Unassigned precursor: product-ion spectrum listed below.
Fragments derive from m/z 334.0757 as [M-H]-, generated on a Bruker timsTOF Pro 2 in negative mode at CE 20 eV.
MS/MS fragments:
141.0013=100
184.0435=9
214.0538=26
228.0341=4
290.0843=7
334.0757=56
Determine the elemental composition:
C16H17NO5S
Moieties:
carboxylic acid; methoxy; sulfonamide; benzene ring
So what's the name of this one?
3-{[(2-methoxyphenyl)methyl](methyl)sulfamoyl}benzoic acid
Report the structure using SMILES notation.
COc1ccccc1CN(C)S(=O)(=O)c1cccc(C(=O)O)c1
